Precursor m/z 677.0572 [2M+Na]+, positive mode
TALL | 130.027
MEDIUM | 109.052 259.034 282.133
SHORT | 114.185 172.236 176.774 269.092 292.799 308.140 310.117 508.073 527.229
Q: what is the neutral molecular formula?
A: C14H14ClNO4S
Q: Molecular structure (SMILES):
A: COc1cc(C)c(Cl)cc1S(=O)(=O)Nc1ccccc1O
Q: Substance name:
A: 5-chloro-N-(2-hydroxyphenyl)-2-methoxy-4-methylbenzene-1-sulfonamide
Q: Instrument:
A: Bruker timsTOF Pro 2
Q: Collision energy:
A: 60 eV
Q: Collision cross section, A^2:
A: 246.7
